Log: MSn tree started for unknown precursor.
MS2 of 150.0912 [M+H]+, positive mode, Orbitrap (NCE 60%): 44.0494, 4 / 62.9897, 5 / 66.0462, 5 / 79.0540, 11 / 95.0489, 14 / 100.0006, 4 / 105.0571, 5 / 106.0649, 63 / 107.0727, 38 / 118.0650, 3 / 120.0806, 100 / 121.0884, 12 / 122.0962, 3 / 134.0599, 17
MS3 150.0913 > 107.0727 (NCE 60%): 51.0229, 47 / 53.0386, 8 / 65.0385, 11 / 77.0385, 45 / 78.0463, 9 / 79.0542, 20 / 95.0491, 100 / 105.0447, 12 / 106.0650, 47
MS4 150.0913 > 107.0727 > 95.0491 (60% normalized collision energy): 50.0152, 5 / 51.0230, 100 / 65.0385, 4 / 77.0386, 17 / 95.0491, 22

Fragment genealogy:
C9H12NO+ -(C2H3O)-> C7H9N+
formula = C9H11NO
smiles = CN(C)c1ccc(C=O)cc1
name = 4-(DIMETHYLAMINO)BENZALDEHYDE
